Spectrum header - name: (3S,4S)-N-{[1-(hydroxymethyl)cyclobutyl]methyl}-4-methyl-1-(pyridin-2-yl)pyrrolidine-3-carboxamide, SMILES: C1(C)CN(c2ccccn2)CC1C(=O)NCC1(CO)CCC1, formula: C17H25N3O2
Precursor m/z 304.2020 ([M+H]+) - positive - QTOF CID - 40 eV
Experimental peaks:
+++ (30-100%): 189.1028 [C11H13N2O+] 171.0923 [C11H11N2+] 161.1082 [C10H13N2+]. ++ (5-30%): 174.0795 [C10H10N2O+] 107.0612 [C6H7N2+]. + (0-5%): 304.2028 [C17H26N3O2+] 188.1190 [C11H14N3+] 159.0925 [C10H11N2+] 156.0694 [C10H8N2+] 146.0845 [C9H10N2+] 144.0815 [C10H10N+] 119.0610 [C7H7N2+] 78.0350 [C5H4N+].
Ion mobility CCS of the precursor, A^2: 174.2
